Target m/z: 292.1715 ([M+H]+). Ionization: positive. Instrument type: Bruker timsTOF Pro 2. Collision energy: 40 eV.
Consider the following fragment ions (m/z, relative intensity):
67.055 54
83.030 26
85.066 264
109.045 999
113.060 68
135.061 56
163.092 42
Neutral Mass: 291.1635
Precursor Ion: C17H23FNO2+
Fragments: 163.092 C11H12F+, 135.061 C9H8F+, 113.060 C6H9O2+, 109.045 C7H6F+, 85.066 C5H9O+, 67.055 C5H7+
Diagnostic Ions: 109.045 = fluorobenzyl
Formula: C17H22FNO2
Rdbe: 7
Groups: amide, benzene ring, aryl fluoride
Smiles: O=C(NC1(Cc2cccc(F)c2)CCC1)C1CCOCC1
Name: N-{1-[(3-fluorophenyl)methyl]cyclobutyl}oxane-4-carboxamide
